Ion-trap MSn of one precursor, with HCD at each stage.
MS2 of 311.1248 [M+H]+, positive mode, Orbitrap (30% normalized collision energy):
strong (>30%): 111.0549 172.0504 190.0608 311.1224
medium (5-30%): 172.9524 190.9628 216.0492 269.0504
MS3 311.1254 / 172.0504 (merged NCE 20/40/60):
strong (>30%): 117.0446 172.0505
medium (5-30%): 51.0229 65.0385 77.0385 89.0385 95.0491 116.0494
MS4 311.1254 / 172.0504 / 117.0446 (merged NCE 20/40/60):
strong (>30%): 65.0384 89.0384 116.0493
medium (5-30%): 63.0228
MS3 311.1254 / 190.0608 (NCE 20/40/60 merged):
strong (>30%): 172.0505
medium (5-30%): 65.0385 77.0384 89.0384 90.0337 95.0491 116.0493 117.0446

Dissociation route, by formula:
C15H15N6O2+, minus C6H9N3O gives C9H6N3O+, minus C2HNO gives C7H5N2+
{"formula": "C15H14N6O2", "smiles": "Cc1noc(C2CN(C(=O)c3cnn(-c4ccccc4)n3)C2)n1"}
